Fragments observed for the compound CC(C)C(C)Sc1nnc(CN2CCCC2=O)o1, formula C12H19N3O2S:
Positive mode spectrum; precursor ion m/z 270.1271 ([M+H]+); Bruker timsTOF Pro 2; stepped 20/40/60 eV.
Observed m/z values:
s, >30%: m/z 98.0607; 126.0554; 200.0494
m, 5-30%: m/z 70.0659; 270.1275
w, <5%: m/z 69.0343; 123.0557
